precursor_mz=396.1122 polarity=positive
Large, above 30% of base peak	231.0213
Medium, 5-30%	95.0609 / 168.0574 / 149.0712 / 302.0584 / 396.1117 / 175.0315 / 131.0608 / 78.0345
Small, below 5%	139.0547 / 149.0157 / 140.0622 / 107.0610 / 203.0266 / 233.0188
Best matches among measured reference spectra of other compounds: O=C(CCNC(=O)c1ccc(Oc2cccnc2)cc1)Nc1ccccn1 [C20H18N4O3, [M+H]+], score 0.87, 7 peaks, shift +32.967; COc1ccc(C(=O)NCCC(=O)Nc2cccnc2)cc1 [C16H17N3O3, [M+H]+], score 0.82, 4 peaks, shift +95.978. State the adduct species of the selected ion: [M+H]+. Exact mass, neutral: 395.1037. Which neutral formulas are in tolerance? C21H18ClN3O3 (+3.2 ppm), C11H21F3N3O7P (-5.1 ppm), C10H22N9O2PS2 (-6.6 ppm); 168 CHNOPSFCl formulas within 10 ppm. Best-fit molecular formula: C21H18ClN3O3. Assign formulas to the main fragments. 302.0584 C16H13ClNO3+; 231.0213 C13H8ClO2+; 175.0315 C11H8Cl+; 149.0712 C8H9N2O+; 95.0609 C5H7N2+. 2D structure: O=C(CCNC(=O)c1ccc(Oc2cccc(Cl)c2)cc1)Nc1ccccn1. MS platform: Bruker timsTOF Pro 2. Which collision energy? stepped 20/40/60 eV. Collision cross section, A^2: 204.6.
